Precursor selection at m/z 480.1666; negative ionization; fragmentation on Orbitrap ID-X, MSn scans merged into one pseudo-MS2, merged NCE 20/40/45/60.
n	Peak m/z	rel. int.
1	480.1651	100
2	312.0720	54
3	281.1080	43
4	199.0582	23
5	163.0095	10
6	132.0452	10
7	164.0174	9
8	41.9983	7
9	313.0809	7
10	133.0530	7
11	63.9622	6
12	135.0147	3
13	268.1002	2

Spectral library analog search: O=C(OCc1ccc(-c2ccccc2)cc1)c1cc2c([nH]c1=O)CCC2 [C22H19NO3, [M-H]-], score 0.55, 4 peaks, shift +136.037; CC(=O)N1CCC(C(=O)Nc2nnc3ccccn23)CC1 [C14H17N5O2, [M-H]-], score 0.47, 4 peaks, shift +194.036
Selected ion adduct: [M-H]-
What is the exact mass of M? 481.1745
Elemental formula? C27H31NO3S2
Formula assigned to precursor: C27H30NO3S2-
Indicative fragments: 41.9983 = cyanate
Structure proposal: CCCCCCS(=O)(=O)NC(=O)c1ccc(CSCc2ccc(-c3ccccc3)cc2)cc1
